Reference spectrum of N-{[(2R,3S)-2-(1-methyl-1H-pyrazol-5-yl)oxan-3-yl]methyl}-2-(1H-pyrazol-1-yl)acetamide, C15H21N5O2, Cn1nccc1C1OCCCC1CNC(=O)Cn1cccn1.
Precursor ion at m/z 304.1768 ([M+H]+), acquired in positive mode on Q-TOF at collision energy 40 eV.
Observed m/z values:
+++ (>30%) | 167.1190 [C9H15N2O+]	81.0460 [C4H5N2+]	179.1186 [C10H15N2O+]
++ (5-30%) | 135.0926 [C8H11N2+]	95.0614 [C5H7N2+]	138.0670 [C6H8N3O+]	161.1087 [C10H13N2+]	133.0767 [C8H9N2+]	149.1082 [C9H13N2+]	121.0779 [C7H9N2+]	109.0405 [C5H5N2O+]	108.0814 [C7H10N+]	97.0657 [C6H9O+]	94.0665 [C6H8N+]
+ (<5%) | 146.0842 [C9H10N2+]	120.0687 [C7H8N2+]
Ion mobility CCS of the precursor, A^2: 163.0
